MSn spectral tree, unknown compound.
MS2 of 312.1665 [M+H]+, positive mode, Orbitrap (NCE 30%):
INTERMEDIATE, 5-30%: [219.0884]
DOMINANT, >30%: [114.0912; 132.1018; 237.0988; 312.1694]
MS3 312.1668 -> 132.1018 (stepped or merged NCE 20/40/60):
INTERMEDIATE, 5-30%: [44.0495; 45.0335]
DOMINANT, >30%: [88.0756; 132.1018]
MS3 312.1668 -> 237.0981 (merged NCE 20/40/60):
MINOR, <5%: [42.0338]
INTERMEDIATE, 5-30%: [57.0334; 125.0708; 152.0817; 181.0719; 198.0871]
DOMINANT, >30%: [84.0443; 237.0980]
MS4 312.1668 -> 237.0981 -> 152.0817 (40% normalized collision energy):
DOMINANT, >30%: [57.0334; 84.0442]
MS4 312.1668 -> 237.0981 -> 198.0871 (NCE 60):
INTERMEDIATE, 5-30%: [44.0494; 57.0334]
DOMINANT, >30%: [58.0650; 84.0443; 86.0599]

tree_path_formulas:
C13H22N5O4+ -(C7H8N4O2)-> C6H14NO2+
C13H22N5O4+ -(C3H9NO)-> C10H13N4O3+ -(C2HN)-> C8H12N3O3+
Formula	C13H21N5O4
Name	Xanthinol
Smiles	CN(CCO)CC(O)Cn1cnc2c1c(=O)n(C)c(=O)n2C
